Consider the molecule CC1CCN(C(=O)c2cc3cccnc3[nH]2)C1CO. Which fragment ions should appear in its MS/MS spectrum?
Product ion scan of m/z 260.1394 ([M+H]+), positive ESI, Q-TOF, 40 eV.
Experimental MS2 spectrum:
M/Z|intensity|Annotation
90.0349|7|C6H4N+
98.0976|3|C6H12N+
116.1081|3|C6H14NO+
117.0456|45|C7H5N2+
145.0403|100|C8H5N2O+
